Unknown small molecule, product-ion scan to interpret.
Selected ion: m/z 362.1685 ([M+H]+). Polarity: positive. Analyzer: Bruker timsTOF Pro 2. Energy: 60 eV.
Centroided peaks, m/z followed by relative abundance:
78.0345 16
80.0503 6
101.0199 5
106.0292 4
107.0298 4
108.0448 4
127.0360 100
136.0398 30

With [M+H]+ as the ion type, we get M = 362.1685 - 1.0073 = 361.1612.
66 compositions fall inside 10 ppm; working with C19H21F2N3O2 (+2.9 ppm; RDBE 10).
Candidate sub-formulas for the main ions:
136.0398 C7H6NO2+, loss of C12H16F2N2
127.0360 C7H5F2+, loss of C12H17N3O2
108.0448 C6H6NO+, loss of C13H16F2N2O
106.0292 C6H4NO+, loss of C13H18F2N2O
The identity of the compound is COc1ncccc1C(=O)NC1CCN(Cc2ccc(F)c(F)c2)CC1, formula C19H21F2N3O2.
